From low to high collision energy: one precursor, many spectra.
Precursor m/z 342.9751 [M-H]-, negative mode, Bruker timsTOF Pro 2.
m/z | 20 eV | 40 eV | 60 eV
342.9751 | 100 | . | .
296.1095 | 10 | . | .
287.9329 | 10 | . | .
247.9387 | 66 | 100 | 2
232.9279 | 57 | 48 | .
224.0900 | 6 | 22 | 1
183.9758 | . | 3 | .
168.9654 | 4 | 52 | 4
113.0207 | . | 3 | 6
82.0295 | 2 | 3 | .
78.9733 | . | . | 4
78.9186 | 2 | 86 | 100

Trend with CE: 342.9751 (C12H12BrN2O3S-) dominant early, 78.9186 (Br-) dominant late.
- Elemental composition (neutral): C12H13BrN2O3S
- Candidate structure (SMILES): C#CCNC(=O)CNS(=O)(=O)c1ccc(Br)cc1C
